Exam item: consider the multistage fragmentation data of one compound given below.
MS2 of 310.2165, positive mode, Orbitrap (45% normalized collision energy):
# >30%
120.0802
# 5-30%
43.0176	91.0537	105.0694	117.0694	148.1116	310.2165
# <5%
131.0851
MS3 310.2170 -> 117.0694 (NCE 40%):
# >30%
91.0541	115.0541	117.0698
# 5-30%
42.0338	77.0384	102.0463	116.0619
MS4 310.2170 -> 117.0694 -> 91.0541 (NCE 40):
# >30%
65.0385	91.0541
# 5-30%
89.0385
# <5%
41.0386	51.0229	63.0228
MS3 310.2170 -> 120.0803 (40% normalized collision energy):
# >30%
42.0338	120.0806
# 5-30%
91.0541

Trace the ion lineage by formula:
C21H28NO+ -(C12H19NO)-> C9H9+ -(C2H2)-> C7H7+
C21H28NO+ -(C13H18O)-> C8H10N+
Which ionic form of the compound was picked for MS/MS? [M+H]+
Formula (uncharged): C21H27NO
2D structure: CC1C(c2ccccc2)N(C)C(c2ccccc2)C(C)C1(C)O
